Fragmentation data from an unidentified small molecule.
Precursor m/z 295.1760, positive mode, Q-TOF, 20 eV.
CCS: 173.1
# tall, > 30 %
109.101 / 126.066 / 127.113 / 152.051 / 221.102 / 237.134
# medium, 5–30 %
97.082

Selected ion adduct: [M+H]+. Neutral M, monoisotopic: 294.1692. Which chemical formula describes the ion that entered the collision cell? C14H23N4O3+. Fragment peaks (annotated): 127.113 C8H15O+, 126.066 C5H8N3O+, 109.101 C8H13+. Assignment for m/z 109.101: C8H13+. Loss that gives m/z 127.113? C6H8N4O2. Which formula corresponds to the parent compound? C14H22N4O3. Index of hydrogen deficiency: 6. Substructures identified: methoxy, urea, pyrimidine. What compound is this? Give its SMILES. c1(OC)cncnc1NC(=O)NC1CC(C)(C)OC1(C)C. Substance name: 1-(5-methoxypyrimidin-4-yl)-3-(2,2,5,5-tetramethyloxolan-3-yl)urea.
